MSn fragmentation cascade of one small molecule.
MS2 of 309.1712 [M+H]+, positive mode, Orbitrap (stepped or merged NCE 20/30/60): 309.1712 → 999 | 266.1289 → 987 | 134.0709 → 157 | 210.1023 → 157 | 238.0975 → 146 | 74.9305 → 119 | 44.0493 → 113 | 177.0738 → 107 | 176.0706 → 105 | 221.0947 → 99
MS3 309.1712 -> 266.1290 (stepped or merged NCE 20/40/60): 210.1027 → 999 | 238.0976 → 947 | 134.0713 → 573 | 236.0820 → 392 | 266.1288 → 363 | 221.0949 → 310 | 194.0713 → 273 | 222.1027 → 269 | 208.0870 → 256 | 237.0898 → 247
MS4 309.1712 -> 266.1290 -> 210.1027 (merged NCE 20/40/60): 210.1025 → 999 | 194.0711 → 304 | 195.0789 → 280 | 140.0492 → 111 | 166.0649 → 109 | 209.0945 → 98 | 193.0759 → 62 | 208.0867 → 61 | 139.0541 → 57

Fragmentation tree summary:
C18H21N4O+ -(C2H5N)-> C16H16N3O+ -(C3H4O)-> C13H12N3+
FORMULA	C18H20N4O
SMILES	CCOc1ccccc1-c1c(C#N)c(N)nc2c1CN(C)CC2
